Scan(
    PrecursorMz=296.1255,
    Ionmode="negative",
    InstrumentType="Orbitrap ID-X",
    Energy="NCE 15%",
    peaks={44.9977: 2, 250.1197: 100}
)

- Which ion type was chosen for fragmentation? [M+HCOO]-
- Assigned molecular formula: C12H17N3O3
- Compound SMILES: Cc1cc(C(=O)NC2CCC(C(=O)O)CC2)n[nH]1
